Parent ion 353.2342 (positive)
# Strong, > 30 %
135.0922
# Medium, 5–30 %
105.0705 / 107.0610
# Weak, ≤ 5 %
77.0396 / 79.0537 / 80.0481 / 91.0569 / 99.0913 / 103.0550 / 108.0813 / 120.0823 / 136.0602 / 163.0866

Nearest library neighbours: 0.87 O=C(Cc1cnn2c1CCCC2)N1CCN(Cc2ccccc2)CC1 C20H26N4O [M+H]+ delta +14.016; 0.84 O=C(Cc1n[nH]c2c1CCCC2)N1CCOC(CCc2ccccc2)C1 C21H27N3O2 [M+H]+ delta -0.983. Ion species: [M+H]+. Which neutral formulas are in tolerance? C18H29FN4O2 (-1.5 ppm), C21H28N4O (+1.7 ppm), C17H36O5S (-4.0 ppm), C16H28F4N4 (+5.4 ppm), C13H29FN6O4 (+9.9 ppm); 27 CHNOPSFCl formulas within 10 ppm. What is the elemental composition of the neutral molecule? C21H28N4O. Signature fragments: 77.0396 = phenyl. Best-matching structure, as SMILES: C(C(=O)N1CCN(CCc2ccccc2)CC1)c1cnn2c1CCCC2. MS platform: Bruker timsTOF Pro 2. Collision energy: 60 eV. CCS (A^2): 197.2.
